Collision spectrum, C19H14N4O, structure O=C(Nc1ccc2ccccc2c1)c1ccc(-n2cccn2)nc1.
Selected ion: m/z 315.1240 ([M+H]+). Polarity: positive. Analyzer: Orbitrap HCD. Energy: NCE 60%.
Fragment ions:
MINOR: 96.0439, 155.0598
INTERMEDIATE: 69.0442 [C3H5N2+], 91.0537, 115.0536, 116.0490, 117.0443, 117.0567, 135.0547, 142.0646 [C10H8N+], 145.0631 [C8H7N3+], 162.0656, 202.0646, 220.0755, 229.0760 [C16H9N2+], 247.0864 [C16H11N2O+]
DOMINANT: 144.0551 [C8H6N3+], 172.0501 [C9H6N3O+]
